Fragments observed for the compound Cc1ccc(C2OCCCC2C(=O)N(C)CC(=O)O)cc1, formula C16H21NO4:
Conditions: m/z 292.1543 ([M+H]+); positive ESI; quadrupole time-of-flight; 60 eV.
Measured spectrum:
m/z 77.039:10[C6H5+] 79.055:11[C6H7+] 91.055:100[C7H7+] 103.055:13[C8H7+] 105.070:92[C8H9+] 115.055:47[C9H7+] 116.063:65[C9H8+] 119.085:10[C9H11+] 127.055:7[C10H7+] 128.062:29[C10H8+] 129.070:41[C10H9+] 131.086:52[C10H11+] 141.070:34[C11H9+] 142.078:31[C11H10+] 146.097:14[C10H12N+] 159.081:13[C11H11O+]
